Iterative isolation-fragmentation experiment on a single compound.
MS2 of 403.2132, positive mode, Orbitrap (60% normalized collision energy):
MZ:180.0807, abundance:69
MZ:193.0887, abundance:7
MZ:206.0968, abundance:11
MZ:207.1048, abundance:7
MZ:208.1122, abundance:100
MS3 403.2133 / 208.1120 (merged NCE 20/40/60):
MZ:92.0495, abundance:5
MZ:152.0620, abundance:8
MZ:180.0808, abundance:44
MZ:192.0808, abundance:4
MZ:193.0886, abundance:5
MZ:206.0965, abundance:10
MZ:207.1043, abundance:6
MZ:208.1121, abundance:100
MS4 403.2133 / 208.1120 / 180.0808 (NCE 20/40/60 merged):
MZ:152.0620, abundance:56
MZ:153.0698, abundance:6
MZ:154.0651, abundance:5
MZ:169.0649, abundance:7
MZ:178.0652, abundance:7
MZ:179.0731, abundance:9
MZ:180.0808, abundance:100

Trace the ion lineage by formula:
C24H27N4O2+, minus C9H13N3O2 gives C15H14N+, minus C2H4 gives C13H10N+
1. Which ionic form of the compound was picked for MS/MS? [M+H]+
2. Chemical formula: C24H26N4O2
3. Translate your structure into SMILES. CCN(C(=O)c1cc2n(n1)CCCO2)C(c1cccnc1)c1ccc2c(c1)CCC2
